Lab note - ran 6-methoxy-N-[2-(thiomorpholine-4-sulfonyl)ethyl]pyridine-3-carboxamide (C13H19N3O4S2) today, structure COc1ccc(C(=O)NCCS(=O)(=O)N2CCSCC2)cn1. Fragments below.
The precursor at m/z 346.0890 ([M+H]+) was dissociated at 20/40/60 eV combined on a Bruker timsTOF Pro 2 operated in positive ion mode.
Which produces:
strong (>30%): 136.0399 [C7H6NO2+] 346.0897 [C13H20N3O4S2+] 243.0440 [C9H11N2O4S+]
medium (5-30%): 108.0449 [C6H6NO+] 123.0681 179.0820 [C9H11N2O2+] 104.0532 [C4H10NS+] 95.0133 122.0605
weak (<5%): 165.0665 [C8H9N2O2+] 151.0869 [C8H11N2O+] 137.0748 [C4H13N2OS+] 80.0500 [C5H6N+] 122.0241 [C6H4NO2+] 93.0216 [C5H3NO+]
Collision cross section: 185.0
